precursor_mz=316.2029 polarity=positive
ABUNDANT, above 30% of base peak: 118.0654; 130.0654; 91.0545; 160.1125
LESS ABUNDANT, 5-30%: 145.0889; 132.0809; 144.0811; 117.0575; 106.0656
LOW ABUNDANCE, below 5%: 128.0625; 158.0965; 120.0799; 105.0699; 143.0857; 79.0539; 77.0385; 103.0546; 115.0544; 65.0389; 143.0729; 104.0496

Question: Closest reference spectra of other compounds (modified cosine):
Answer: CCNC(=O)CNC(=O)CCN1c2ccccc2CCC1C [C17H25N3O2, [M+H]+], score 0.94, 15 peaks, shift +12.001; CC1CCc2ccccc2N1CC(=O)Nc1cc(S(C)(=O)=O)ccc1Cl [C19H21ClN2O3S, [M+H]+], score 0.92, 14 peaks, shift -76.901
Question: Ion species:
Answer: [M+H]+
Question: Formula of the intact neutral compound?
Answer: C18H25N3O2
Question: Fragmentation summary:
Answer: 160.1125 C11H14N+; 145.0889 C10H11N+; 130.0654 C9H8N+; 118.0654 C8H8N+; 91.0545 C7H7+
Question: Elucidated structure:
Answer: C1Cc2ccccc2N(CCC(=O)NC2CCN(C)C2=O)C1C
Question: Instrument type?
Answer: Bruker timsTOF Pro 2
Question: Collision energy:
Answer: 60 eV
Question: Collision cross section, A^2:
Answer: 173.2
